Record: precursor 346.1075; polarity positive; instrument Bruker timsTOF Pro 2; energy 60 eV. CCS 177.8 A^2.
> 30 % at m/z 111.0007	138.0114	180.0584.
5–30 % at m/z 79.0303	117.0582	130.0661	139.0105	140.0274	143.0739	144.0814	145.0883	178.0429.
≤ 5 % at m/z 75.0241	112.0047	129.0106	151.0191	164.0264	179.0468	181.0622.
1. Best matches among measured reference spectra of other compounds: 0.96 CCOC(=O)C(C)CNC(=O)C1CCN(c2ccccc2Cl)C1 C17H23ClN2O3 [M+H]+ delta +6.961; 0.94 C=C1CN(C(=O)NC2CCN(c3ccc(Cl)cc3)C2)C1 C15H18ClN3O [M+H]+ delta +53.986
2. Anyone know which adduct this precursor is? [M+H]+
3. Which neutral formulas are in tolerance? C16H16ClN5O2 (+2.8 ppm), C18H16FNO5 (-3.0 ppm), C13H22ClF2NO3S (+7.3 ppm); 80 CHNOPSFCl formulas within 10 ppm
4. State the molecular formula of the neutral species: C16H16ClN5O2
5. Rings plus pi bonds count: 11
6. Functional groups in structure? amide, aniline nitrogen, benzene ring, pyrrolidine, aryl chloride
7. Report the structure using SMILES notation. C1CC(NC(=O)c2nccnc2C(N)=O)CN1c1ccc(Cl)cc1
